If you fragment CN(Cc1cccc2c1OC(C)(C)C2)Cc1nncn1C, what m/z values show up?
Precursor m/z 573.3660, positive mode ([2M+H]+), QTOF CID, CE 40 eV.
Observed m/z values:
ABUNDANT (over 30%) at m/z 161.097 [C11H13O+]	204.139 [C13H18NO+]	287.187 [C16H23N4O+].
LOW ABUNDANCE (up to 5%) at m/z 244.143.
